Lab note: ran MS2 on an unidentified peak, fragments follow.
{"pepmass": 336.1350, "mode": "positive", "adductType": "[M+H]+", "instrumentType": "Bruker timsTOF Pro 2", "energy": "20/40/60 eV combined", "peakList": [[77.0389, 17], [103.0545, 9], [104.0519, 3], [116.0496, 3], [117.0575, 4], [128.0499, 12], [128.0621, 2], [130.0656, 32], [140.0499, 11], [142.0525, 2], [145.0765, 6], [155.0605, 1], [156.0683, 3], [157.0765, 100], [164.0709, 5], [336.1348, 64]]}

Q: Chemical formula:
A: C19H17N3O3
Q: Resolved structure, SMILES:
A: c1nn(CC(=O)Nc2ccc(C(=O)OC)cc2)cc1-c1ccccc1
Q: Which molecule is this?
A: methyl 4-[2-(4-phenyl-1H-pyrazol-1-yl)acetamido]benzoate
